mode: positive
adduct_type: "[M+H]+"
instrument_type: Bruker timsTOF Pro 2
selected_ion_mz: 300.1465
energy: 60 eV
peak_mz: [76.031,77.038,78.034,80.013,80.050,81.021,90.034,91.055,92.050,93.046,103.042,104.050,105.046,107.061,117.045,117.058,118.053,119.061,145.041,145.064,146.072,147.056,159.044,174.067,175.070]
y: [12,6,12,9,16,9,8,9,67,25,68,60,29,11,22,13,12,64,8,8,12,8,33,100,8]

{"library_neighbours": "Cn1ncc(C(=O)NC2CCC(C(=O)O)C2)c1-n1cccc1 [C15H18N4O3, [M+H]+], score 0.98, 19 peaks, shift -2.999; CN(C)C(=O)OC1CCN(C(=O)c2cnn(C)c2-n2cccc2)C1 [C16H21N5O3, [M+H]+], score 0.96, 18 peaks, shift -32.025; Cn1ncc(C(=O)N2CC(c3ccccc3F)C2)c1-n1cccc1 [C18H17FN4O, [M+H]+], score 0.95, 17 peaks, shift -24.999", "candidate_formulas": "C15H17N5O2 (+3.3 ppm), C15H25NOS2 (+4.9 ppm), C12H23F2NO3S (+8.5 ppm); 25 CHNOPSFCl formulas within 10 ppm", "formula": "C15H17N5O2", "smiles": "Cc1cc(CN(C)C(=O)c2cnn(C)c2-n2cccc2)no1"}
